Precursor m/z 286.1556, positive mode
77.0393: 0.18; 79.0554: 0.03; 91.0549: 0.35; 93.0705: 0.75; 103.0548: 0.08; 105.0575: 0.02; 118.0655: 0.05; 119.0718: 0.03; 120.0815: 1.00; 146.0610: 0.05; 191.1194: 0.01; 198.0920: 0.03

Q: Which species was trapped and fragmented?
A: [M+H]+
Q: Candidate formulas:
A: C8H21ClFN7O (+1.1 ppm), C10H25Cl2N5 (-1.3 ppm), C16H19N3O2 (+2.1 ppm), C15H24ClNO2 (-4.3 ppm), C10H24ClN3O4 (+9.8 ppm); 21 CHNOPSFCl formulas within 10 ppm
Q: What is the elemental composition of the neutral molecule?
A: C16H19N3O2
Q: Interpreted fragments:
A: 198.0920 C13H12NO+, 146.0610 C9H8NO+, 120.0815 C8H10N+, 118.0655 C8H8N+, 103.0548 C8H7+, 93.0705 C7H9+, 91.0549 C7H7+, 77.0393 C6H5+
Q: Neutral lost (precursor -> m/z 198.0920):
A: C3H8N2O
Q: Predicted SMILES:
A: CCNC(=O)NCc1ccc(Cn2ccccc2=O)cc1
Q: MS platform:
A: Bruker timsTOF Pro 2
Q: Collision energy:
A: 40 eV
Q: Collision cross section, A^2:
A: 162.1
